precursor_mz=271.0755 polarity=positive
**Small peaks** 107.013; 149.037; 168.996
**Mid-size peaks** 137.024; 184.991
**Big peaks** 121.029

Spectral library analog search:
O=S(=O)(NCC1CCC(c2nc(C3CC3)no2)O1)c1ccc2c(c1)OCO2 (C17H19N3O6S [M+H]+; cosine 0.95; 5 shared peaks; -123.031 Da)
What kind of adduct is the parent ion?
[M+H]+
Formula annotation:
C11H14N2O4S
Q: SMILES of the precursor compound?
c12cc(S(=O)(=O)N3CCC(N)C3)ccc1OCO2
Exam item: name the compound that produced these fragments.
1-(1,3-dioxaindane-5-sulfonyl)pyrrolidin-3-amine
Which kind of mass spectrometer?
Bruker timsTOF Pro 2
Collision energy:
40 eV
Collision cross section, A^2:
162.0
